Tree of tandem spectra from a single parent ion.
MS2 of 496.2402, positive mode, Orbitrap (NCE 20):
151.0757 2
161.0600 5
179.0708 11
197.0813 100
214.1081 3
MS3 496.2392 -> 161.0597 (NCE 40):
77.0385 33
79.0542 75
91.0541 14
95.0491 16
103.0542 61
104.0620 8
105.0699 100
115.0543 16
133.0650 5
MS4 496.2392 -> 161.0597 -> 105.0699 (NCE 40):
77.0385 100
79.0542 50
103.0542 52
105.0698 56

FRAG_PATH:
C21H38NO12+ -(C11H29NO10)-> C10H9O2+ -(C2O2)-> C8H9+
- What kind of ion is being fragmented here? [M+NH4]+
- Provide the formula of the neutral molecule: C21H34O12
- Biosynthetic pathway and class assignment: Terpenoids > Monoterpenoids
- Propose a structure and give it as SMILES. C(=O)(CC(C)C)OC1OC=C(COC2OC(CO)C(O)C(O)C2O)C2CC(O)C(O)(CO)C12
- What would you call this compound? Kanokoside B
- Commonly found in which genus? Viburnum
